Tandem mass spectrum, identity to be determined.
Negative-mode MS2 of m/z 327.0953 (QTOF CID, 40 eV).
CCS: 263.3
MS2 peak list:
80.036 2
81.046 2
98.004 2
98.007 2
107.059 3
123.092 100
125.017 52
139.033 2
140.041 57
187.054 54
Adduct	[M-H]-
Neutral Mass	328.1028
Precursor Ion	C13H19N4O2S2-
Fragments	187.054 C7H11N2O2S-, 140.041 C6H8N2S-, 125.017 C5H5N2S-, 123.092 C7H11N2-
Formula	C13H20N4O2S2
Name	1-(2-methylpropyl)-N-[5-(propan-2-yl)-1,3-thiazol-2-yl]-1H-imidazole-4-sulfonamide
Smiles	CC(C)Cn1cnc(S(=O)(=O)Nc2ncc(C(C)C)s2)c1
